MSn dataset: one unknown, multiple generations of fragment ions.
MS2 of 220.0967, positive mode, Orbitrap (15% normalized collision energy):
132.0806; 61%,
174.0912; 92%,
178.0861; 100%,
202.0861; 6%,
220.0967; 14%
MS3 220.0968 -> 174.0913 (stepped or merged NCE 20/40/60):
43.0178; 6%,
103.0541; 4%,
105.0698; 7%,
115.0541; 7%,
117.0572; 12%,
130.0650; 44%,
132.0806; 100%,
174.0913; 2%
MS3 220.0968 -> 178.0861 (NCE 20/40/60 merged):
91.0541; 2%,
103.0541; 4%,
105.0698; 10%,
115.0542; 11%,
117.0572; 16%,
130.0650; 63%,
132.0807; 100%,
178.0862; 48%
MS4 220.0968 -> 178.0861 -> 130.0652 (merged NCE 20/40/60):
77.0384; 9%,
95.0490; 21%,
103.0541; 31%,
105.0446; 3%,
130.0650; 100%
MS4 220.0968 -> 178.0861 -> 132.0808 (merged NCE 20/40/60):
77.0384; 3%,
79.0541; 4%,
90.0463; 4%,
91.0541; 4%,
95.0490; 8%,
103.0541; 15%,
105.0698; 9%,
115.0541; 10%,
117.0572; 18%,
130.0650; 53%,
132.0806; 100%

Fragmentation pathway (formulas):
C12H14NO3+ -(CH2O2)-> C11H12NO+
C12H14NO3+ -(C2H2O)-> C10H12NO2+ -(CH4O2)-> C9H8N+
C12H14NO3+ -(C2H2O)-> C10H12NO2+ -(CH2O2)-> C9H10N+
{"adduct": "[M+H]+", "formula": "C12H13NO3", "smiles": "CC(=O)N1Cc2ccccc2CC1C(=O)O"}
